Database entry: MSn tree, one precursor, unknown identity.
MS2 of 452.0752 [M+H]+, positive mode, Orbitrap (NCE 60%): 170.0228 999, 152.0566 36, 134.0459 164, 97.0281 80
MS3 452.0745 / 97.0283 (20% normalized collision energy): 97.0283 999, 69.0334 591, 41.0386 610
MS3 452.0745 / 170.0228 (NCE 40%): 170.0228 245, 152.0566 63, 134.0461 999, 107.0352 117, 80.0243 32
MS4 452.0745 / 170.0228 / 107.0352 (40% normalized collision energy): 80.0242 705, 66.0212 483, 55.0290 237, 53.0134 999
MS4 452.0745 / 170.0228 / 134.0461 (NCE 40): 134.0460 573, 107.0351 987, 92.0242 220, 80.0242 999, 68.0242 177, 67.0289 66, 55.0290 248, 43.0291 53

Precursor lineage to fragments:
C13H19ClN7O7S+, minus C8H14ClN7O5S gives C5H5O2+
C13H19ClN7O7S+, minus C8H14N2O7S gives C5H5ClN5+, minus ClH gives C5H4N5+
Q: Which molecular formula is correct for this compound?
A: C13H18ClN7O7S
Q: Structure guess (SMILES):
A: CC(N)C(=O)NS(=O)(=O)OCC1OC(n2cnc3c(N)nc(Cl)nc32)C(O)C1O
Q: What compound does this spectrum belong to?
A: Ascamycin
